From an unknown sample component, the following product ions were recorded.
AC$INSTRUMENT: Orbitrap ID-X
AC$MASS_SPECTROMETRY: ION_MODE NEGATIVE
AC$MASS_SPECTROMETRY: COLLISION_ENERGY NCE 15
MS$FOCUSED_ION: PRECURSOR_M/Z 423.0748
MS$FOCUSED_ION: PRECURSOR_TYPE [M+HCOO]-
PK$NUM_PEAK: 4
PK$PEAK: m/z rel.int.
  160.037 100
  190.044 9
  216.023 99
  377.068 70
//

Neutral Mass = 378.0762
Fragments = 377.068 C17H12F3N4OS-
Neutral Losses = CH2O2 (formic acid from the adduct) to 377.068
Formula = C17H13F3N4OS
Rdbe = 12
Groups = urea; benzene ring; thiophene; trifluoromethyl
Smiles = n1ccnc(CNC(=O)Nc2ccc(C(F)(F)F)cc2)c1-c1ccsc1
